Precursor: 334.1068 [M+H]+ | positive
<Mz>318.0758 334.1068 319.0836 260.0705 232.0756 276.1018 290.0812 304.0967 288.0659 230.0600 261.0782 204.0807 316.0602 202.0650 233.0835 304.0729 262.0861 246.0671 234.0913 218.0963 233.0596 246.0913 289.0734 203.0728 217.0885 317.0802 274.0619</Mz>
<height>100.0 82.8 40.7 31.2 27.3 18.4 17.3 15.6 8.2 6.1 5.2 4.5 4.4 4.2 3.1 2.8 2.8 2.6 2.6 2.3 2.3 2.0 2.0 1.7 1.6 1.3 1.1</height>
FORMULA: C20H15NO4
FRAGMENTS: 319.0836 C19H13NO4+; 318.0758 C19H12NO4+; 260.0705 C17H10NO2+
CLASS: Benzophenanthridine alkaloids
SMILES: CN1Cc2c(ccc3c2OCO3)-c2ccc3cc4c(cc3c21)OCO4
NAME: Dihydrosanguinarine
MAIN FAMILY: Papaveraceae
INSTRUMENT: Orbitrap ID-X, MSn scans merged into one pseudo-MS2
COLLISION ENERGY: NCE 20/40/45/60 merged
